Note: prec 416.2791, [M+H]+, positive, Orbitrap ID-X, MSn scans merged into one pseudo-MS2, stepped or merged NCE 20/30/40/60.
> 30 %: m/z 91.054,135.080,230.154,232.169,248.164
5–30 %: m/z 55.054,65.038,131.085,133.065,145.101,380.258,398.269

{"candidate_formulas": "C25H37NO4 (-1.0 ppm), C19H38N5O3P (+1.4 ppm), C20H37F4NO3 (+2.1 ppm), C18H34FN7O3 (+2.7 ppm), C23H36F3NO2 (+4.8 ppm); 18 CHNOPSFCl formulas within 5 ppm", "formula": "C25H37NO4", "class": "Benzyl alcohols", "smiles": "OCc1cc(C(O)CNCCCCCCOCCCCc2ccccc2)ccc1O", "name": "salmeterol"}
